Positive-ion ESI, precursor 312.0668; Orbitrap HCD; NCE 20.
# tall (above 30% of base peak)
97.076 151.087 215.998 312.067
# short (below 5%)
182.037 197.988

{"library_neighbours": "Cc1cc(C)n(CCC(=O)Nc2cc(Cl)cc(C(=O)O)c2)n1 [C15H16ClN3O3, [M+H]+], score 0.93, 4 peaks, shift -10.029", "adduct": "[M+H]+", "formula": "C14H15Cl2N3O", "fragments": "215.998 C9H8Cl2NO+; 151.087 C8H11N2O+; 97.076 C5H9N2+", "smiles": "Cc1cc(C)n(CCC(=O)Nc2cc(Cl)cc(Cl)c2)n1", "name": "N-(3,5-dichlorophenyl)-3-(3,5-dimethyl-1H-pyrazol-1-yl)propanamide"}
